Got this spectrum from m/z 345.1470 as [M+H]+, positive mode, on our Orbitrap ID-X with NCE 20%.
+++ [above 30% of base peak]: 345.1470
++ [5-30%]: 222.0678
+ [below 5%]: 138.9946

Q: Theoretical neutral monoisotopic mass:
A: 344.1404
Q: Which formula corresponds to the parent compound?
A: C18H21ClN4O
Q: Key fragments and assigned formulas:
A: 222.0678 C12H13ClNO+
Q: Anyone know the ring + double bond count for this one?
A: 10
Q: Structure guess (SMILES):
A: Cc1cc(N(C)C2CCN(C(=O)c3cccc(Cl)c3)CC2)ncn1
